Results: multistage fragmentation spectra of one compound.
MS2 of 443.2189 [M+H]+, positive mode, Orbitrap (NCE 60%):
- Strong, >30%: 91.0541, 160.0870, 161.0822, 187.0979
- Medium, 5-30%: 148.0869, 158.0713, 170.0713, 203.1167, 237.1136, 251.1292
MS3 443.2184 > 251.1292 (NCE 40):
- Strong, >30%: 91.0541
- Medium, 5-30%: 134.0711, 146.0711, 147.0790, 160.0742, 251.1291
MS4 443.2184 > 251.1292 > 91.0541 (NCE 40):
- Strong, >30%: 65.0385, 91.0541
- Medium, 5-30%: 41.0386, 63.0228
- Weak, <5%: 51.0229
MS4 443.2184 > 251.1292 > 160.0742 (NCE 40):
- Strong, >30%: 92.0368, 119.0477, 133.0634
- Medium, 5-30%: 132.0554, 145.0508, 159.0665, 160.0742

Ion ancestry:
C25H27N6O2+ -(C10H12N2O2)-> C15H15N4+ -(C8H8N4)-> C7H7+
C25H27N6O2+ -(C10H12N2O2)-> C15H15N4+ -(C7H7)-> C8H8N4+
Write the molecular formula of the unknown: C25H26N6O2
What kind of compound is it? Benzenoids > Benzene and substituted derivatives
Structure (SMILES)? COc1ccc(NC(=O)N2CCC3(C2)Nc2cccnc2N=C3NCc2ccccc2)cc1
